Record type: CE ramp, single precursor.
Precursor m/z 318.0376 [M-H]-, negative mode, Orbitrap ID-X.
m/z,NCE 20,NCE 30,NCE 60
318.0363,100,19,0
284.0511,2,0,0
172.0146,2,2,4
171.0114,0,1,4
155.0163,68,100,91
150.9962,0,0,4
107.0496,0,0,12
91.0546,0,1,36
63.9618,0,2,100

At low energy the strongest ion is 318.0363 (C14H12N3O2S2-), but at high energy 63.9618 (O2S-) outgrows it.
MS2 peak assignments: 63.9618 O2S-
Give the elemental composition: C14H13N3O2S2
Assigned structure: c12ccc(C)c(NS(=O)(=O)c3ccc(C)cc3)c1nsn2
